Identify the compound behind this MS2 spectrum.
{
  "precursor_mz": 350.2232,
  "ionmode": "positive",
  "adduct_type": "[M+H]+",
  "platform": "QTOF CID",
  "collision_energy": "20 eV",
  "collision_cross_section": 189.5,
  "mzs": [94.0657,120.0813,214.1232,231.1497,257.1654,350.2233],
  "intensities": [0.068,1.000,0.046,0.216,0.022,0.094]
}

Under [M+H]+, neutral M equals 350.2232 - 1.0073 = 349.2159 Da.
20 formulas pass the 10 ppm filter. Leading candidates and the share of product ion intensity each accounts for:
C22H27N3O +1.5 ppm, 100%
C19H28FN3O2 -1.8 ppm, 100%
C12H25F2N9O +2.6 ppm, 100%
C20H32NO2P -3.3 ppm, 82%
C19H31N3OS -8.2 ppm, 100%
Coverage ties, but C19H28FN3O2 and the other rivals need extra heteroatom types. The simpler C22H27N3O is right (+1.5 ppm; RDBE 11).
Going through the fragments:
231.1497 C14H19N2O+, loss of C8H9N
214.1232 C14H16NO+, loss of C8H12N2
120.0813 C8H10N+, loss of C14H18N2O
94.0657 C6H8N+, loss of C16H20N2O
Product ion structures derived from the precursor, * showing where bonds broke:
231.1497 *NC(=O)N1CC(c2ccccc2)C2(CCC2)C1
214.1232 *C(=O)N1CC(c2ccccc2)C2(CCC2)C1
120.0813 *C(C)Cc1ccncc1
94.0657 *Cc1ccncc1
What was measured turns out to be c1cc(CC(C)NC(=O)N2CC(c3ccccc3)C3(CCC3)C2)ccn1, i.e. C22H27N3O.
